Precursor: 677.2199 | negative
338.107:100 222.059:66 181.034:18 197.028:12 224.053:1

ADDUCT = [2M-H]-
FORMULA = C16H21NO5S
RDBE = 7
NAME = 4-(4-cyclopropylbenzenesulfonyl)-6,6-dimethylmorpholine-3-carboxylic acid
SMILES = CC1(C)CN(S(=O)(=O)c2ccc(C3CC3)cc2)C(C(=O)O)CO1
INSTRUMENT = Bruker timsTOF Pro 2
COLLISION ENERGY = 20/40/60 eV combined
CCS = 245.4
